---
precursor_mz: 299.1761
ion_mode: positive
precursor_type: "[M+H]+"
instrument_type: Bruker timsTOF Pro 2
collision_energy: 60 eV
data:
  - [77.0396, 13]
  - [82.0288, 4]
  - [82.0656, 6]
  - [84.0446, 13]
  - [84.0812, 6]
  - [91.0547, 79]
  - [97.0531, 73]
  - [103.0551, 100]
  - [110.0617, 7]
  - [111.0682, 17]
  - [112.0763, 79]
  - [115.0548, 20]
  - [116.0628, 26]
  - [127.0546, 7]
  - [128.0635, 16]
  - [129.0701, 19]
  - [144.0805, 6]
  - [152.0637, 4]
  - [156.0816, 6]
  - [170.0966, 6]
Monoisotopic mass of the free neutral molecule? 298.1681
Composition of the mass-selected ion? C18H23N2O2+
Write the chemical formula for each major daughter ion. 129.0701 C10H9+, 116.0628 C9H8+, 115.0548 C9H7+, 112.0763 C6H10NO+, 111.0682 C6H9NO+, 103.0551 C8H7+, 97.0531 C5H7NO+, 91.0547 C7H7+
How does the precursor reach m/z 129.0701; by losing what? C8H14N2O2
Do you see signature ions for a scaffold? 77.0396 = phenyl
Elemental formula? C18H22N2O2
What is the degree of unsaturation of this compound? 9
Molecular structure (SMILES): CCc1nc(C)c(C(=O)N(C)CC2(c3ccccc3)CC2)o1
Which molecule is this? 2-ethyl-N,4-dimethyl-N-[(1-phenylcyclopropyl)methyl]-1,3-oxazole-5-carboxamide
